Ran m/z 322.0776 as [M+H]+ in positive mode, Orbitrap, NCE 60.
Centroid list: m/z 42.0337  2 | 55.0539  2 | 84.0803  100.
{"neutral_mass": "321.0703", "fragments": "84.0803 C5H10N+", "formula": "C15H16ClN3OS", "smiles": "O=C(CN1CCCC1)Nc1nc(-c2ccc(Cl)cc2)cs1"}
